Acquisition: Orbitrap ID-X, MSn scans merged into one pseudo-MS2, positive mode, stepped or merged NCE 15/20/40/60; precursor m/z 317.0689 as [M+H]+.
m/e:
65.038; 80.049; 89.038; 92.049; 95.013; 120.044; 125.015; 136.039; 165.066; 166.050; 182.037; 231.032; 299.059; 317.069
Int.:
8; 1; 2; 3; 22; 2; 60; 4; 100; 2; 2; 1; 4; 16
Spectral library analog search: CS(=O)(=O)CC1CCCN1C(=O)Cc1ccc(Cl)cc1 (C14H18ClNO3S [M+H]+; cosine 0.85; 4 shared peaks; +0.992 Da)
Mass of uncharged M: 316.0615
Candidate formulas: C16H13ClN2O3 (+0.5 ppm), C11H18F2O4S2 (+0.5 ppm), C17H8F4N2 (-2.3 ppm); 36 CHNOPSFCl formulas within 5 ppm
Which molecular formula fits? C16H13ClN2O3
Indicative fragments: 125.015 = chlorobenzyl
What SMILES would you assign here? O=C(Cc1ccccc1Cl)NCc1cc(-c2ccco2)on1
